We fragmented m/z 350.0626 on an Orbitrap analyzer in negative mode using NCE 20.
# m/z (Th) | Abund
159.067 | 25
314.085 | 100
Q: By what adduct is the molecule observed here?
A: [M+Cl]-
Q: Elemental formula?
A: C15H11F2N5O
Q: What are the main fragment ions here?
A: 314.085 C15H10F2N5O-
Q: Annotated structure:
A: O=C(Nc1ccc(F)c(F)c1)c1ccc2nnc(C3CC3)n2n1
Q: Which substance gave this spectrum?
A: 3-cyclopropyl-N-(3,4-difluorophenyl)-[1,2,4]triazolo[4,3-b]pyridazine-6-carboxamide
